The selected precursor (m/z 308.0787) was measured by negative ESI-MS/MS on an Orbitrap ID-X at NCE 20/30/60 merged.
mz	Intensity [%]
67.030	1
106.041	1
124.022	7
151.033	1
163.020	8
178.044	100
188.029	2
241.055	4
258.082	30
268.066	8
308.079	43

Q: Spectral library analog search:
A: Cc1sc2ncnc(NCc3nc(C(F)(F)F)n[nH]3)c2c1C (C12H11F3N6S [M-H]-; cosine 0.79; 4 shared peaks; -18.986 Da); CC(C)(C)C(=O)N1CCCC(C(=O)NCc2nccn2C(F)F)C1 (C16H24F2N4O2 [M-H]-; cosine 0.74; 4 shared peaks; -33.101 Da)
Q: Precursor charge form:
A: [M-H]-
Q: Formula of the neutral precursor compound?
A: C13H13F2N5S
Q: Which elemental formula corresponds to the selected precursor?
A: C13H12F2N5S-
Q: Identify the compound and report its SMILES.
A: Cc1sc2ncnc(NCc3nccn3C(F)F)c2c1C
